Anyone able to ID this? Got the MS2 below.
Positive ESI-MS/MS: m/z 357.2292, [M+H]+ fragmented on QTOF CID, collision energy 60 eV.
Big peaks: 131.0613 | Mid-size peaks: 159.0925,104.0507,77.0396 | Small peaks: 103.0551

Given [M+H]+, one obtains M = 357.2292 - 1.0073 = 356.2219 Da.
Even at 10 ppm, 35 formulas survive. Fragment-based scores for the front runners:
C13H28N10S 0.0 ppm, 100%
C20H28N4O2 +2.0 ppm, 100%
C25H28N2 -9.3 ppm, 100%
C16H24N10 +9.5 ppm, 100%
Peak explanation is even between C20H28N4O2 and C25H28N2. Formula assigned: C20H28N4O2 (+2.0 ppm, RDBE 9).
Product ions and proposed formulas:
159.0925 C10H11N2+, loss of C10H18N2O2
131.0613 C8H7N2+, loss of C12H22N2O2
104.0507 C7H6N+, loss of C13H23N3O2
77.0396 C6H5+, loss of C14H24N4O2; phenyl
Portions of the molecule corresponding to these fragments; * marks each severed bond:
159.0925 *Cc1nn(CC)c2ccccc12
We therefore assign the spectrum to CCn1nc(CN2CCCC(C(=O)N3CCOCC3)C2)c2ccccc21, a compound of formula C20H28N4O2.
